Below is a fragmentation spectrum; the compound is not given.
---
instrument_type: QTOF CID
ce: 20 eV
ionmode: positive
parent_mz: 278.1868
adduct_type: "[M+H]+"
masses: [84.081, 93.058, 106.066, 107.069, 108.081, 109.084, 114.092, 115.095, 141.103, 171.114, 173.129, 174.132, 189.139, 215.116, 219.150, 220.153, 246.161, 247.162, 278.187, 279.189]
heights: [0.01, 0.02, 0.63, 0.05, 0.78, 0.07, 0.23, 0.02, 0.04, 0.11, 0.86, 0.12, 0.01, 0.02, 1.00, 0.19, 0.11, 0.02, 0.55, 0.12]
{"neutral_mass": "277.1790", "precursor_ion": "C15H24N3O2+", "fragments": "219.150 C13H19N2O+; 173.129 C8H17N2O2+; 108.081 C7H10N+", "formula": "C15H23N3O2", "rdbe": "6", "groups": "amide, methoxy, tertiary amine, pyridine, pyrrolidine", "smiles": "CNC(=O)C1(COC)CCCN1Cc1cccnc1C", "name": "2-(methoxymethyl)-N-methyl-1-[(2-methylpyridin-3-yl)methyl]pyrrolidine-2-carboxamide"}
